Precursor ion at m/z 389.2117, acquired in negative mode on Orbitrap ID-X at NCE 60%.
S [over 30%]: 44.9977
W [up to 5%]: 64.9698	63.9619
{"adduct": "[M+HCOO]-", "neutral_mass": "344.2134", "candidate_formulas": "C15H26F2N6O (-0.3 ppm), C17H32N2O3S (+0.4 ppm), C18H25FN6 (+3.0 ppm), C14H30F2N2O5 (+3.5 ppm), C12H27F3N6O2 (-3.7 ppm); 12 CHNOPSFCl formulas within 5 ppm", "formula": "C17H32N2O3S", "groups": "sulfone; urea", "smiles": "CCCCC1CCC(CNC(=O)NCC2CCS(=O)(=O)C2)CC1"}
